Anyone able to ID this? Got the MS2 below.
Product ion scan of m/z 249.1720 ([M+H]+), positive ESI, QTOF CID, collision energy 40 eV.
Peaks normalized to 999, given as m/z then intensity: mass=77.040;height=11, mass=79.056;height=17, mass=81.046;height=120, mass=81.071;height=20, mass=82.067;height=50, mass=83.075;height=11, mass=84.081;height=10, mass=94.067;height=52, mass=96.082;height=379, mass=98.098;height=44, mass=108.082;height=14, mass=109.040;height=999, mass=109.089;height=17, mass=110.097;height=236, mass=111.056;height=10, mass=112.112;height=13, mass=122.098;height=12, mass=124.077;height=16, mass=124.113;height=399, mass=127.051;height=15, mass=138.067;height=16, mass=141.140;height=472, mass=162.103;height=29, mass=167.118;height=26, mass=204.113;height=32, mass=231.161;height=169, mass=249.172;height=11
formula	C13H20N4O
smiles	Cc1nc(C(=O)N2CCC3CCN(C)CC32)c[nH]1
